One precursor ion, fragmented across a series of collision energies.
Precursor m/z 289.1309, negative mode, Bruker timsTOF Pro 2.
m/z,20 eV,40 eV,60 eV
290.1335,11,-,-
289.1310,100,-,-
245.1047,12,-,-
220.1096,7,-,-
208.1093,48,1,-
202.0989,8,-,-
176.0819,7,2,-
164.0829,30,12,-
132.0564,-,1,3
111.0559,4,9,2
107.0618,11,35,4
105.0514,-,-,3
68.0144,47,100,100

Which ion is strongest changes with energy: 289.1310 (C14H17N4O3-) at the low end, 68.0144 (C3H2NO-) at the high end.
Adduct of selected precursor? [M-H]-
State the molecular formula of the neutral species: C14H18N4O3
Structure, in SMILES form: CC1Cc2c(C(=O)N(C)Cc3ccon3)n[nH]c2C(C)O1
